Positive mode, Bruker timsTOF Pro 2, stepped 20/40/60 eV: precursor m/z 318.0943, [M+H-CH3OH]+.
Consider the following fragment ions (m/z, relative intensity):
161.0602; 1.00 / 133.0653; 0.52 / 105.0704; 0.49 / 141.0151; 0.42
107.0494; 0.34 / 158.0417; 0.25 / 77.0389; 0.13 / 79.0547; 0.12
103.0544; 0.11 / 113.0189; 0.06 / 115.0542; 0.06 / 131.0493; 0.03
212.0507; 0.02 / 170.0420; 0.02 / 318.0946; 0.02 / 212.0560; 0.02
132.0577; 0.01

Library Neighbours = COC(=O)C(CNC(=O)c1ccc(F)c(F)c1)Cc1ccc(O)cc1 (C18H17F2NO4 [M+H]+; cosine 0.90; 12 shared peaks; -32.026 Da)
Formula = C18H17F2NO4
Fragments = 161.0602 C10H9O2+; 141.0151 C7H3F2O+; 133.0653 C9H9O+; 107.0494 C7H7O+; 105.0704 C8H9+
Groups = ester, amide, phenol, methoxy, benzene ring, aryl fluoride
Smiles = c1(F)cccc(F)c1C(=O)NCC(Cc1ccc(O)cc1)C(=O)OC
